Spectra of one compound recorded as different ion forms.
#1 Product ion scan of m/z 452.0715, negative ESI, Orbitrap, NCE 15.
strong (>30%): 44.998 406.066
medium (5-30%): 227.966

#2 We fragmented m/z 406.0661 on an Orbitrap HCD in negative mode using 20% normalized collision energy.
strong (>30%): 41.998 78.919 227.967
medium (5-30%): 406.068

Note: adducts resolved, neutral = 407.0733 from 452.0715 as [M+HCOO]-, 407.0734 from 406.0661 as [M-H]-.
FORMULA	C19H22BrNO4
FRAGMENTS	from the [M-H]- precursor, 227.967 C8H7BrNO2-, 78.919 Br-, 41.998 CNO-
SMILES	c1(Br)ccc(OC)cc1C(=O)NCC(OCCO)c1ccc(C)cc1
